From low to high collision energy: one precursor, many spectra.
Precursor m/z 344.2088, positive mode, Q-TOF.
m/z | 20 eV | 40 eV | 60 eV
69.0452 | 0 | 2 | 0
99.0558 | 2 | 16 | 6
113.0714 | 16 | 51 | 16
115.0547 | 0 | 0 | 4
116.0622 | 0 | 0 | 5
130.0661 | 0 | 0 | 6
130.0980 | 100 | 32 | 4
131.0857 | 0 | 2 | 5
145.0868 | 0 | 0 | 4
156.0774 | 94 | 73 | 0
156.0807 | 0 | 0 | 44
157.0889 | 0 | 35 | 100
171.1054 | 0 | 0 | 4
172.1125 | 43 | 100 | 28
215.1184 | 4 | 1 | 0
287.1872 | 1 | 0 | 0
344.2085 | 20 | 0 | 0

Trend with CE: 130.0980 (C5H12N3O+) dominant early, 157.0889 (C11H11N+) dominant late.
ADDUCT: [M+H]+
FORMULA: C18H25N5O2
SMILES: CNC(=O)NC1CN(C(=O)NCCc2cn(C)c3cc(C)ccc23)C1
